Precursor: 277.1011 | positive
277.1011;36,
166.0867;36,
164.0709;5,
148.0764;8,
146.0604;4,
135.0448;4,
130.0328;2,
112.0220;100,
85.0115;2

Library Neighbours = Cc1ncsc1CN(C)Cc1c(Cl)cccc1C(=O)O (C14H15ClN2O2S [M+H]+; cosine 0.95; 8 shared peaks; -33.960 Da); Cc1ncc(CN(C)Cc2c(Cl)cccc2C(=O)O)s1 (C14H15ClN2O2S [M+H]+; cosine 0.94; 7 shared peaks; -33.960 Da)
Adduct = [M+H]+
Candidate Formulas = C14H16N2O2S (+2.1 ppm), C13H21ClO2S (-4.5 ppm), C8H18F2N2O4S (-6.2 ppm); 35 CHNOPSFCl formulas within 10 ppm
Formula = C14H16N2O2S
Fragments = 166.0867 C9H12NO2+; 164.0709 C9H10NO2+; 148.0764 C9H10NO+; 146.0604 C9H8NO+; 135.0448 C8H7O2+; 112.0220 C5H6NS+
Smiles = c1(CN(C)Cc2ccccc2C(=O)O)scnc1C
Instrument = Bruker timsTOF Pro 2
Collision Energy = 20 eV
Ccs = 158.8
